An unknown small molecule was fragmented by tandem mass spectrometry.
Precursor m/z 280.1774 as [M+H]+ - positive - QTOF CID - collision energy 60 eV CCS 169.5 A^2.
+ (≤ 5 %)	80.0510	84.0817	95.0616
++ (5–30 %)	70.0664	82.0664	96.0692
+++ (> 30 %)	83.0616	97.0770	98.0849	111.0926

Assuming [M+H]+, subtracting the adduct gives 280.1774 - 1.0073 = 279.1701 Da for the neutral.
Of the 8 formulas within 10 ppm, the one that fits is C13H21N5O2 (+2.1 ppm, RDBE 6).
Working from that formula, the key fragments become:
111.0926 C6H11N2+, loss of C7H11N3O2
98.0849 C5H10N2+, loss of C8H12N3O2
97.0770 C5H9N2+, loss of C8H13N3O2
96.0692 C5H8N2+, loss of C8H14N3O2
95.0616 C5H7N2+, loss of C8H15N3O2
83.0616 C4H7N2+, loss of C9H15N3O2
82.0664 C5H8N+, loss of C8H14N4O2
70.0664 C4H8N+, loss of C9H14N4O2
Answer: 2-{4-[(5-methyl-1,3,4-oxadiazol-2-yl)methyl]piperazin-1-yl}-N-(prop-2-en-1-yl)acetamide; C13H21N5O2; C=CCNC(=O)CN1CCN(Cc2nnc(C)o2)CC1
